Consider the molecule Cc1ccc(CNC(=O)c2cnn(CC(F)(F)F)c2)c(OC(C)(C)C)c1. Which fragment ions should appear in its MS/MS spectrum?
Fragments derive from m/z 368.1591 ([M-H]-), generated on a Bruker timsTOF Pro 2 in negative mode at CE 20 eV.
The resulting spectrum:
Strong (above 30% of base peak): [192.036,312.096]
Medium (5-30%): [107.049,368.158]
CCS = 191.8
